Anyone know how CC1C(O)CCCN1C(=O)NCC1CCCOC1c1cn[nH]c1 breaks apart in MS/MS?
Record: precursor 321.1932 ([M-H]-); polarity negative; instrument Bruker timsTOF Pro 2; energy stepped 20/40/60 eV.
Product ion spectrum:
{"peaks": [[106.0541,21,"C6H6N2-"],[133.0768,4,"C8H9N2-"],[151.0875,100,"C8H11N2O-"],[206.0940,7,"C10H12N3O2-"],[321.1942,43,"C16H25N4O3-"]]}
